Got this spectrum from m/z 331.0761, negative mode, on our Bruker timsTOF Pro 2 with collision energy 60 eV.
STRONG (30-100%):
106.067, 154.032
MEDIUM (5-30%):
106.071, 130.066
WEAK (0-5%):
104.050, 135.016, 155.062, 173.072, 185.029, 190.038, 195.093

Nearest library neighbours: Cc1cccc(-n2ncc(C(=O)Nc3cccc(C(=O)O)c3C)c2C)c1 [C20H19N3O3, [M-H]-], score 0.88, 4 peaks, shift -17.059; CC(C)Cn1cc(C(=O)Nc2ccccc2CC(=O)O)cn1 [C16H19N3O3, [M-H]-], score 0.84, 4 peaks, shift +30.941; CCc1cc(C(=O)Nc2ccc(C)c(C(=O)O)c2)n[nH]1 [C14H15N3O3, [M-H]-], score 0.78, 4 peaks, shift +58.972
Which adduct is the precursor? [M-H]-
Identify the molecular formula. C16H16N2O4S
Proposed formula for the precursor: C16H15N2O4S-
Single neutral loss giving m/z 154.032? C9H7NO3
What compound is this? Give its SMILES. Cc1ccc(NC(=O)c2csc(C3CCCO3)n2)c(C(=O)O)c1
